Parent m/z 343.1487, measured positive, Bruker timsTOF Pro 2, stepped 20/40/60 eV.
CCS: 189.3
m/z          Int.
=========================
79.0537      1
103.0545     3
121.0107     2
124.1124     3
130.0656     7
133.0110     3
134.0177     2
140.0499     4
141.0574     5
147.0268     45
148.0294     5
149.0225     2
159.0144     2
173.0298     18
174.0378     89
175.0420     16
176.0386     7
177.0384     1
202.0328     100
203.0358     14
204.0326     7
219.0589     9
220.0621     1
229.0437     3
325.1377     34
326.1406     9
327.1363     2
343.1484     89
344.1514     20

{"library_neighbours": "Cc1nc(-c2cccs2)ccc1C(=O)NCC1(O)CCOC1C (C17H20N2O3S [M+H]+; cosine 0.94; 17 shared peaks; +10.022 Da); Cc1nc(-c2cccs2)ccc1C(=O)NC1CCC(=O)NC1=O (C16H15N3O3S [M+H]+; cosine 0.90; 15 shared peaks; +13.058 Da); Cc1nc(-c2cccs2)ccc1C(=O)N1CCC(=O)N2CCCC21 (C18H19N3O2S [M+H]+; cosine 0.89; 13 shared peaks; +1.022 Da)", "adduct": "[M+H]+", "formula": "C19H22N2O2S", "fragments": "325.1377 C19H21N2OS+; 202.0328 C11H8NOS+; 174.0378 C10H8NS+", "smiles": "Cc1nc(-c2cccs2)ccc1C(=O)NCC(O)(C1CC1)C1CC1"}
